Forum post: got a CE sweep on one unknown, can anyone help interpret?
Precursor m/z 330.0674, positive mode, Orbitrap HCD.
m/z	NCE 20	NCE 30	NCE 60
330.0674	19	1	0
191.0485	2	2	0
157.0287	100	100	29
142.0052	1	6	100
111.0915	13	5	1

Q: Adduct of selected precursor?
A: [M+H]+
Q: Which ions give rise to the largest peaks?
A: 142.0052 C6H5ClNO+, 111.0915 C6H11N2+
Q: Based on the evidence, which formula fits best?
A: C13H16ClN3O3S
Q: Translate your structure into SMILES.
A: COc1ccc(NS(=O)(=O)c2cn(C(C)C)cn2)cc1Cl
